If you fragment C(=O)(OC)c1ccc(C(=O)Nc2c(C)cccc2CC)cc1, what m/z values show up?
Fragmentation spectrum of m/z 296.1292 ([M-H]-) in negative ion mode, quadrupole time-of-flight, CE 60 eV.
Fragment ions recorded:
+++ (over 30%): m/z 120.022 [C7H4O2-] / 76.032 [C6H4-]
++ (5 to 30%): m/z 145.054 [C9H7NO-] / 135.044 [C8H7O2-]
+ (up to 5%): m/z 219.104
Ion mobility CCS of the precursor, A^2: 175.9
